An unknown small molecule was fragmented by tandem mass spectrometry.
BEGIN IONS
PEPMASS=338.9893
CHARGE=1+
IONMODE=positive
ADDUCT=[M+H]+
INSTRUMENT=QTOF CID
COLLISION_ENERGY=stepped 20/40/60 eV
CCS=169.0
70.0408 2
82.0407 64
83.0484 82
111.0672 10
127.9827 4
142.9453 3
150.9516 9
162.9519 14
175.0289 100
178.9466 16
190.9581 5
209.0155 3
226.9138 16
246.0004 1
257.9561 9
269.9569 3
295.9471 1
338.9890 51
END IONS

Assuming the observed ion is [M+H]+, M is 338.9893 - 1.0073 = 337.9820 Da.
Formula: C10H9Cl2FN4O2S, +3.8 ppm, RDBE 7 (one of 117 candidates at 10 ppm).
With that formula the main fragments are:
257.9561 C7H7Cl2FNO2S+, loss of C3H3N3
226.9138 C6H2Cl2FO2S+, loss of C4H8N4
175.0289 C4H7N4O2S+, loss of C6H3Cl2F
162.9519 C6H2Cl2F+, loss of C4H8N4O2S
127.9827 C6H2ClF+, loss of C4H8ClN4O2S
Matched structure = 2,6-dichloro-4-fluoro-N-methyl-N-[(4H-1,2,4-triazol-3-yl)methyl]benzene-1-sulfonamide, C10H9Cl2FN4O2S, CN(Cc1nnc[nH]1)S(=O)(=O)c1c(Cl)cc(F)cc1Cl
